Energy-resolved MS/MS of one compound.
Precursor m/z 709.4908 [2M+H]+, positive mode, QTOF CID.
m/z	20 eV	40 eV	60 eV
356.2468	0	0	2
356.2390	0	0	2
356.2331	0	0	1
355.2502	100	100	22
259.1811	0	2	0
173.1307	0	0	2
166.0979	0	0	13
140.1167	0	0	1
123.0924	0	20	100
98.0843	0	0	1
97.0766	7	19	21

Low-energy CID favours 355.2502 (C21H31N4O+), whereas high-energy CID favours 123.0924 (C7H11N2+).
Question: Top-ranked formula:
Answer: C21H30N4O
Question: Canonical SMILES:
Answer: Cc1nn(C)cc1C(C)NC(=O)NCC1CC(C(C)C)c2ccccc21
Question: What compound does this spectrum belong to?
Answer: 1-[1-(1,3-dimethyl-1H-pyrazol-4-yl)ethyl]-3-{[(1R,3S)-3-(propan-2-yl)-2,3-dihydro-1H-inden-1-yl]methyl}urea
